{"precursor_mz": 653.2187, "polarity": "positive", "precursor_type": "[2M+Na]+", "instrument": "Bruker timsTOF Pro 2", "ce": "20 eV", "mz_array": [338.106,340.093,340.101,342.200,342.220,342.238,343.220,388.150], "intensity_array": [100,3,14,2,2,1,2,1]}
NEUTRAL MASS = 315.1154
FORMULA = C15H17N5OS
